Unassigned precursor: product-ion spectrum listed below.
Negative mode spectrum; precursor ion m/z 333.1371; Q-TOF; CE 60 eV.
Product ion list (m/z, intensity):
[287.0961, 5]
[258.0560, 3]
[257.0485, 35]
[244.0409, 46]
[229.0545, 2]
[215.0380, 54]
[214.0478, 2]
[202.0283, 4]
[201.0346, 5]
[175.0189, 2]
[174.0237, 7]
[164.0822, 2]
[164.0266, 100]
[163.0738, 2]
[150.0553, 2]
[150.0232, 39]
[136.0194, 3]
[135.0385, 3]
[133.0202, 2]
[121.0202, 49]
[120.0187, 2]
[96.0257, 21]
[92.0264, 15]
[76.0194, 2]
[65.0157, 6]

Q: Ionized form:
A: [M-H]-
Q: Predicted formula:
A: C16H19FN4O3
Q: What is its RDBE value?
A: 9
Q: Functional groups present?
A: ester; amide; pyridine; imidazole; aryl fluoride
Q: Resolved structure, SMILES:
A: CCCCc1nc(NC(=O)c2cncc(F)c2)c(C(=O)OCC)[nH]1
